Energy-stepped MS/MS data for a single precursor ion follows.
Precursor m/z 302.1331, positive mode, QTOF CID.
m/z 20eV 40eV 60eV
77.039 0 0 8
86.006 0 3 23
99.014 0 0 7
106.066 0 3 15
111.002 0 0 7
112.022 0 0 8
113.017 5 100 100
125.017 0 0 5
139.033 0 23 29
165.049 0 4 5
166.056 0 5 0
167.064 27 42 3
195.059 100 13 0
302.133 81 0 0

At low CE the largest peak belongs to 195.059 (C9H11N2OS+); by high CE, 113.017 (C4H5N2S+) is largest.
ADDUCT	[M+H]+
FRAGMENTS	195.059 C9H11N2OS+, 167.064 C8H11N2S+, 139.033 C6H7N2S+, 113.017 C4H5N2S+, 106.066 C7H8N+, 86.006 C3H4NS+
FORMULA	C16H19N3OS
SMILES	CN(C(=O)C1CCN(c2nccs2)CC1)c1ccccc1
